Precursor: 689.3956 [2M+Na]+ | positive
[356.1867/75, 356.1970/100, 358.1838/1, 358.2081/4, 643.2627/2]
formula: C16H26F3N3O
instrument: Bruker timsTOF Pro 2
collision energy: 20 eV
ccs: 249.9
